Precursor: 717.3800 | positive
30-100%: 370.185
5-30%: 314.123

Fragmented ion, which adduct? [2M+Na]+. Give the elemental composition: C17H25N5O3. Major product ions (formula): 370.185 C17H25N5NaO3+, 314.123 C13H17N5NaO3+. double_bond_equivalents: 8. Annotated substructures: amide, morpholine, pyrazole. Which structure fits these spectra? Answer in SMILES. C1OCCN(C(=O)c2cnn(C(C)(C)C)c2)C1c1nnc(C(C)C)o1. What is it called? 4-(1-tert-butyl-1H-pyrazole-4-carbonyl)-3-[5-(propan-2-yl)-1,3,4-oxadiazol-2-yl]morpholine. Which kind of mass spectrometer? Bruker timsTOF Pro 2. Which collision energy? 60 eV. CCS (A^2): 274.3.
